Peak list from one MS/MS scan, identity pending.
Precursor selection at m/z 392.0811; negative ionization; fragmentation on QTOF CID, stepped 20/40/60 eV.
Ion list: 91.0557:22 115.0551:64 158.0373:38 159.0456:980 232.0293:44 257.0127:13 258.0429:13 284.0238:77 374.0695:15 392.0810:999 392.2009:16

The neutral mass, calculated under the [M-H]- assumption, is 392.0811 + 1.0073 = 393.0884 Da.
Formula: C21H16ClN3O3, +0.9 ppm, RDBE 15 (one of 169 candidates at 10 ppm).
Consistent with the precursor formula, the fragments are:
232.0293 C11H7ClN3O-, loss of C10H8O2
159.0456 C10H7O2-, loss of C11H8ClN3O
115.0551 C9H7-, loss of C12H8ClN3O3
It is N-{1-[(4-chlorophenyl)methyl]-1H-pyrazol-5-yl}-6-methyl-4-oxo-4H-chromene-2-carboxamide, C21H16ClN3O3; SMILES string Cc1ccc2oc(C(=O)Nc3ccnn3Cc3ccc(Cl)cc3)cc(=O)c2c1.
